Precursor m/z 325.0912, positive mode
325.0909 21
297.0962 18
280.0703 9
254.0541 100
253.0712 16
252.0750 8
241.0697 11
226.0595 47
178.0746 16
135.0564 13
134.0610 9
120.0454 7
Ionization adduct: [M+H]+. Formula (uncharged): C14H11F3N4O2. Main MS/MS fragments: 297.0962 C13H12F3N4O+; 254.0541 C11H7F3N3O+; 226.0595 C10H7F3N3+. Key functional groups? lactam, aniline nitrogen, benzene ring, pyrimidine, trifluoromethyl. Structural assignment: CC1Oc2ccc(Nc3nccc(C(F)(F)F)n3)cc2NC1=O. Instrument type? Bruker timsTOF Pro 2. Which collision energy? 40 eV. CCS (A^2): 169.3.
